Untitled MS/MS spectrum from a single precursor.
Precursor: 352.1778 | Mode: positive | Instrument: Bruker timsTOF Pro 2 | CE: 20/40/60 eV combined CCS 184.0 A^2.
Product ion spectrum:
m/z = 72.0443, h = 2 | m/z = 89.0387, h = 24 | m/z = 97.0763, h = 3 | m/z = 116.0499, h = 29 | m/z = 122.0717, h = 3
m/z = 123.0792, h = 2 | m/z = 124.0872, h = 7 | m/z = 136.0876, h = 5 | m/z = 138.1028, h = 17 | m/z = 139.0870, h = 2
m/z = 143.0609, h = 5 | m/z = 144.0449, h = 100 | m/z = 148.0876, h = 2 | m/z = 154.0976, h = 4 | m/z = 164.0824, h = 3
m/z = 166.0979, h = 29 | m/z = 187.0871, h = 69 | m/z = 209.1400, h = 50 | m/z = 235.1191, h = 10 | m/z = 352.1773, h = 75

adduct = [M+H]+
formula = C19H21N5O2
smiles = C1(c2ccnc(N(C)C)n2)CN(C(=O)c2cc3ccccc3[nH]2)CCO1
